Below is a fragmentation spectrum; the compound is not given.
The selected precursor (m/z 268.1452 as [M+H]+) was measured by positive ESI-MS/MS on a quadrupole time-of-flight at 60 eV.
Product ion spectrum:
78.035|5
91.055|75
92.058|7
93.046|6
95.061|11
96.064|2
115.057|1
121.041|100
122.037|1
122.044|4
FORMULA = C16H17N3O
SMILES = n1ccc(NC(=O)N2CC(C)C2c2ccccc2)cc1
NAME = 3-methyl-2-phenyl-N-(pyridin-4-yl)azetidine-1-carboxamide
